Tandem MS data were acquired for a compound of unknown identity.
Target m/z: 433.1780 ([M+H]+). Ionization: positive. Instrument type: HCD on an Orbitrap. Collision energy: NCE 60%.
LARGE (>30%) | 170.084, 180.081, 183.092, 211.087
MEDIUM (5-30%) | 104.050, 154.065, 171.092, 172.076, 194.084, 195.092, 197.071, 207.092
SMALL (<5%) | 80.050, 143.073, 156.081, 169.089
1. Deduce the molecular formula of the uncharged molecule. C26H20N6O
2. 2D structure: O=C(Cn1nnc(-c2ccncc2)c1-c1ccccc1)Nc1ccc(-c2ccccc2)cn1
3. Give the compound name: IWP-O1
